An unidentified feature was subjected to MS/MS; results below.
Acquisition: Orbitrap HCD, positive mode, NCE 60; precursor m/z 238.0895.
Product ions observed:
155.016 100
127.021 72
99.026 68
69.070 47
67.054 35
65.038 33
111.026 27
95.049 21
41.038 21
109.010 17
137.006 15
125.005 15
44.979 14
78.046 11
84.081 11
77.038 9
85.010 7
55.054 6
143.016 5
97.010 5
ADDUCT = [M+H]+
FORMULA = C12H15NO2S
SMILES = O=C(O)c1cc2c(s1)CN(C1CCCC1)C2
NAME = 5-cyclopentyl-5,6-dihydro-4H-thieno[2,3-c]pyrrole-2-carboxylic acid
